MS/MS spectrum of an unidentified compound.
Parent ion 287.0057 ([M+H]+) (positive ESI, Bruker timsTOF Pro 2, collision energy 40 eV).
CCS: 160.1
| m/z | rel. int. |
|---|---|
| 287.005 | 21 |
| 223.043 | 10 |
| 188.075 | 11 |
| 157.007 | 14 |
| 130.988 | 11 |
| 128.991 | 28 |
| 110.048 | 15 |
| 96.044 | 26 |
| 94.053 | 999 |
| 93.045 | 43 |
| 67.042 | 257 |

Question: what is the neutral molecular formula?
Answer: C11H8ClFN2O2S
Question: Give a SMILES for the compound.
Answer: O=S(=O)(Nc1ccncc1)c1cccc(Cl)c1F
